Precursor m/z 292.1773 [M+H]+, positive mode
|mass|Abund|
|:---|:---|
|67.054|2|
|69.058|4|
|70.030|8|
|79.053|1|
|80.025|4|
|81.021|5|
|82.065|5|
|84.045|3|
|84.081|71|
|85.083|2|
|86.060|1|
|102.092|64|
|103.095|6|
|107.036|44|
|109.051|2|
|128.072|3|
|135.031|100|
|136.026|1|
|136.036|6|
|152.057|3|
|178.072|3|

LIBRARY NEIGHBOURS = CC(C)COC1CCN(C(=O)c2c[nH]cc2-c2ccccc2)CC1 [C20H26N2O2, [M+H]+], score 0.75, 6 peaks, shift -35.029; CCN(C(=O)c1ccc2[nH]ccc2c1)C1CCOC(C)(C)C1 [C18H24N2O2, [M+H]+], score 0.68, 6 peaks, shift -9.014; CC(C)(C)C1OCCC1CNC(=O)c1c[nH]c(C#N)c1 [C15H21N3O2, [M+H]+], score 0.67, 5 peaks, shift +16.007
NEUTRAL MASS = 291.1695
FORMULA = C14H21N5O2
GROUPS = nitrile, urea, morpholine, pyrazole
SMILES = CC1CN(C(=O)Nc2nn(C(C)(C)C)cc2C#N)CCO1
INSTRUMENT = Bruker timsTOF Pro 2
COLLISION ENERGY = 60 eV
CCS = 172.6
